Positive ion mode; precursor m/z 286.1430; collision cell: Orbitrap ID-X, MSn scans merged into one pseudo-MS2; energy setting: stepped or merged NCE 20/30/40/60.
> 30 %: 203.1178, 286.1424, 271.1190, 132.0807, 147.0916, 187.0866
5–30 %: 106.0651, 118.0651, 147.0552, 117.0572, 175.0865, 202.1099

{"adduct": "[M]+", "formula": "C15H18N4O2", "groups": "lactam, aniline nitrogen, benzene ring", "smiles": "Cc1noc(C(C)Nc2ccc3c(c2)CCCC(=O)N3)n1"}
